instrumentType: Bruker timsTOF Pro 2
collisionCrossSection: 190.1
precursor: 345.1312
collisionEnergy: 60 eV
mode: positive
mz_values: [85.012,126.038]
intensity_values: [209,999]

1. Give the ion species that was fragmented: [M+H]+
2. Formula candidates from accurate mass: C15H24N2O3S2 (+3.2 ppm), C15H16F4N4O (-6.1 ppm), C15H19ClF2N4O (+6.9 ppm), C12H26ClN2O5P (-8.3 ppm); 76 CHNOPSFCl formulas within 10 ppm
3. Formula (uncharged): C15H24N2O3S2
4. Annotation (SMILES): Cc1nc(CS(C)(=O)=O)sc1CC(=O)NCC1CCCCC1
